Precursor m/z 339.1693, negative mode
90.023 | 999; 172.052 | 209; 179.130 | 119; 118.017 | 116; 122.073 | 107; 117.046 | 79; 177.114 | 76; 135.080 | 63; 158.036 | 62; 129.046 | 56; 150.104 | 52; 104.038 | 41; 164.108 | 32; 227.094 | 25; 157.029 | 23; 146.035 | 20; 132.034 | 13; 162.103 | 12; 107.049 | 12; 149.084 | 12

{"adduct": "[M-H]-", "formula": "C16H20N8O", "fragments": "179.130 C9H15N4-, 177.114 C9H13N4-, 172.052 C9H6N3O-, 158.036 C8H4N3O-, 150.104 C8H12N3-, 122.073 C6H8N3-, 117.046 C7H5N2-, 90.023 C5H2N2-", "smiles": "CCc1nc(C2CCN(C(=O)c3cnc4c(c3)nnn4C)CC2)n[nH]1", "name": "4-(5-ethyl-1H-1,2,4-triazol-3-yl)-1-{3-methyl-3H-[1,2,3]triazolo[4,5-b]pyridine-6-carbonyl}piperidine", "instrument": "Bruker timsTOF Pro 2", "collision_energy": "60 eV", "ccs": "191.4"}
